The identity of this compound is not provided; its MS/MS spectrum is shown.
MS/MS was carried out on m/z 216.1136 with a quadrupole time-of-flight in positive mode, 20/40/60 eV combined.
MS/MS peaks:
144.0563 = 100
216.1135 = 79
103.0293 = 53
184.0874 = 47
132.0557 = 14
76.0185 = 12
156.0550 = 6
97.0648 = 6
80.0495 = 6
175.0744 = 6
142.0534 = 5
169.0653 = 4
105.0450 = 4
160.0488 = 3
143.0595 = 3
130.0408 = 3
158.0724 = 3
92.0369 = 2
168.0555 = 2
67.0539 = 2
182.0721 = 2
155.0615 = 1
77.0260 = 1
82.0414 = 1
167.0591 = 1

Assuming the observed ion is [M+H-CH3OH]+, M is 216.1136 + 31.0189 = 247.1325 Da.
Filtering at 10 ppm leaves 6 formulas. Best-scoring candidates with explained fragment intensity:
C13H17N3O2 +1.9 ppm, 89%
C10H18FN3O3 -2.8 ppm, 8%
C8H17F4N3O +7.1 ppm, 35%
m/z 184.0874 -> C11H10N3+ (from C13H17N3O2); no match within C8H17F4N3O.
Fragment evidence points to C13H17N3O2; deviation +1.9 ppm, 7 rings plus double bonds.
Observed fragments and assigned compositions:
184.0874 C11H10N3+, loss of methanol (CH4O)
144.0563 C8H6N3+, loss of C4H8O
132.0557 C7H6N3+, loss of C5H8O
103.0293 C6H3N2+, loss of C6H11NO
76.0185 C5H2N+, loss of C7H12N2O
Annotated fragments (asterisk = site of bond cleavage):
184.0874 *CC1CC(*)CN1c1cc(C#N)ccn1
132.0557 *CN(*)c1cc(C#N)ccn1
103.0293 *c1cc(C#N)ccn1
76.0185 *c1ccnc(*)c1
Best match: 2-[(2S,4S)-4-methoxy-2-(methoxymethyl)pyrrolidin-1-yl]pyridine-4-carbonitrile (C13H17N3O2), SMILES COCC1CC(OC)CN1c1cc(C#N)ccn1
